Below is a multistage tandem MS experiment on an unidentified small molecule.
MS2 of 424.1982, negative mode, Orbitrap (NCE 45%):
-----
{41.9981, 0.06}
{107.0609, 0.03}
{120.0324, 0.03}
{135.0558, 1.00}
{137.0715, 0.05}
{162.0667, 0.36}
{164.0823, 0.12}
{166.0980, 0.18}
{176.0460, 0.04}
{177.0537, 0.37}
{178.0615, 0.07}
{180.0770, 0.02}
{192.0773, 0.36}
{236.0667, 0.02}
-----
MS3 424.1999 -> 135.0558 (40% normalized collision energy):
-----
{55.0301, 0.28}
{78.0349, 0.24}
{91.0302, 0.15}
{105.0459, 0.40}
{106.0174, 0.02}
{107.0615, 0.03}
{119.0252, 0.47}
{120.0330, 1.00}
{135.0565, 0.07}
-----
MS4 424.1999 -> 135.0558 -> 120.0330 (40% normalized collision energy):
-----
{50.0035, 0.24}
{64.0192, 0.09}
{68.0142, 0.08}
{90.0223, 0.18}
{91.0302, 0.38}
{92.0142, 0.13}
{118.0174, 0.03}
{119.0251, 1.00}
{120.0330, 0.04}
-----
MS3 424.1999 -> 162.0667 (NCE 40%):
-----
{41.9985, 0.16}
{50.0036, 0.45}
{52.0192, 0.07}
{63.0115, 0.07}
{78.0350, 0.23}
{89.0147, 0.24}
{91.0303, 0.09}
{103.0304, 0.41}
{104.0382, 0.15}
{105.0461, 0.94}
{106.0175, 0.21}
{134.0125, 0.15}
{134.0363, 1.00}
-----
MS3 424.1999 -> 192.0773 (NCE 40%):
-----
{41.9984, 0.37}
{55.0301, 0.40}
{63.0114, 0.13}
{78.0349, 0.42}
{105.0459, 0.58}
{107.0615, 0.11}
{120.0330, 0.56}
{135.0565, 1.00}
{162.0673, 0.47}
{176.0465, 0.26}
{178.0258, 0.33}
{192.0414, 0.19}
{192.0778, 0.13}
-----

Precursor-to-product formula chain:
C22H26N5O4- -(C14H18N2O3)-> C8H8N3O-
C22H26N5O4- -(C13H16N2O2)-> C9H10N3O2-
What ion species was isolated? [M-H]-
Top-ranked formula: C22H27N5O4
Any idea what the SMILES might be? Cn1c(=O)c2cc(C(=O)Nc3ccc(CCN4CCOCC4)cc3)n(C)c2n(C)c1=O
